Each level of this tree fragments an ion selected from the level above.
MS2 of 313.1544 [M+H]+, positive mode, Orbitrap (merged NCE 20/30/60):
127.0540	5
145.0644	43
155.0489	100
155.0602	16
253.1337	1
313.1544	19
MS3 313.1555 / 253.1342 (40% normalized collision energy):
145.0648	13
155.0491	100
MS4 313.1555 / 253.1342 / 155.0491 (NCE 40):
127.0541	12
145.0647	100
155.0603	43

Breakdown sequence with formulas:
C18H21N2O3+, minus C2H4O2 gives C16H17N2O+, minus C5H10N2 gives C11H7O+
Q: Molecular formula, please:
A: C18H20N2O3
Q: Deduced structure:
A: O=C(O)CCN1CCN(C(=O)c2cccc3ccccc23)CC1
